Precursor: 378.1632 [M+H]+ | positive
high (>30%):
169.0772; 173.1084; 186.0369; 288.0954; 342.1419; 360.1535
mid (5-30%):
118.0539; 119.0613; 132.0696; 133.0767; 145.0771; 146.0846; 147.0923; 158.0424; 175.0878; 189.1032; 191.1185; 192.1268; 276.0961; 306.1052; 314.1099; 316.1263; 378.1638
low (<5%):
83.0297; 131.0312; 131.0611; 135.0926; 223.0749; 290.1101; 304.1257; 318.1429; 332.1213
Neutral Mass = 377.1551
Formula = C19H21F2N3O3
Groups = amide, alcohol, aniline nitrogen, benzene ring, pyridine, piperidine
Smiles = O=C(Nc1ccccc1N1CCC(O)CC1)c1ccnc(OCC(F)F)c1
Name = 2-(2,2-difluoroethoxy)-N-[2-(4-hydroxypiperidin-1-yl)phenyl]pyridine-4-carboxamide
Instrument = Bruker timsTOF Pro 2
Collision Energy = 40 eV
Ccs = 193.4
